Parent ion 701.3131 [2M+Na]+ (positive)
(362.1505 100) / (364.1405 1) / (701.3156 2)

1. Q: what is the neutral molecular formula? C16H25N3O3S
2. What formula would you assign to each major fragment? 362.1505 C16H25N3NaO3S+
3. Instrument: Bruker timsTOF Pro 2
4. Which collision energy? 20/40/60 eV combined
5. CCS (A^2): 265.4
